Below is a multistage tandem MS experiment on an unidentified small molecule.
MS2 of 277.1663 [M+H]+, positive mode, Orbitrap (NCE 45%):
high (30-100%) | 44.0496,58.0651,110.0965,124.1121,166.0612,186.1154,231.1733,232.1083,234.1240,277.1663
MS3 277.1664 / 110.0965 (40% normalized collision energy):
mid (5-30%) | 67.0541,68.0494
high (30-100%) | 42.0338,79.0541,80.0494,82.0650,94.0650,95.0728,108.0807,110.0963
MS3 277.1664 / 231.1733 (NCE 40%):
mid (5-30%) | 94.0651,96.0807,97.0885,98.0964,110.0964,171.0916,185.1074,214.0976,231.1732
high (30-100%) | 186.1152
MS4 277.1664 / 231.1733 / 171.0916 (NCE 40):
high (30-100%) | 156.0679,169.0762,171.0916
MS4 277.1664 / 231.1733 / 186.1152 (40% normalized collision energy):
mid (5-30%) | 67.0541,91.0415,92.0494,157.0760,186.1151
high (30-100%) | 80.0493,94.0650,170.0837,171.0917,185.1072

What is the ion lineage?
C14H21N4O2+, minus C7H9N3O2 gives C7H12N+
C14H21N4O2+, minus NO2 gives C14H21N3+, minus C3H10N gives C11H11N2+
C14H21N4O2+, minus NO2 gives C14H21N3+, minus C2H7N gives C12H14N2+
Predicted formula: C14H20N4O2
In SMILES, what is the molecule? Cc1nc(N2CC3CCN(C)CC3C2)ccc1[N+](=O)[O-]
